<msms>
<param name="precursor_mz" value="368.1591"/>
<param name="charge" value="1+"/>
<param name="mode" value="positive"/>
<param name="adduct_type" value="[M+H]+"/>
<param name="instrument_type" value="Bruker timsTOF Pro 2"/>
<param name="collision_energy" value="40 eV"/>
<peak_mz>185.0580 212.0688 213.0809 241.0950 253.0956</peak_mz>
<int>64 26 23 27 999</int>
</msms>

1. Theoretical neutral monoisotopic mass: 367.1508
2. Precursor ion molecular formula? C18H21F3N3O2+
3. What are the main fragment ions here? 253.0956 C13H12F3N2+
4. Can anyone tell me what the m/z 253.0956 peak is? C13H12F3N2+
5. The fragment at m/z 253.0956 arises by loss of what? C5H9NO2
6. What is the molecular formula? C18H20F3N3O2
7. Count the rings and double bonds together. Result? 9
8. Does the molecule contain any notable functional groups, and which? amide, benzene ring, pyrazole, trifluoromethyl
9. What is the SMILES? Cc1cc(C)n(-c2ccc(CNC(=O)C3CCCO3)c(C(F)(F)F)c2)n1
